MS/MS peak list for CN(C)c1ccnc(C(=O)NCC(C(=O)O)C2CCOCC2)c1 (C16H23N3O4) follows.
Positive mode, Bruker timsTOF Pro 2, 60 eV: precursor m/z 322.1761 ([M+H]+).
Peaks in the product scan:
strong (>30%): 121.076
medium (5-30%): 79.041 80.050 81.057 93.057 94.066 95.049 95.061 106.053
weak (<5%): 67.054 77.038 91.054 92.050
CCS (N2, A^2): 178.7
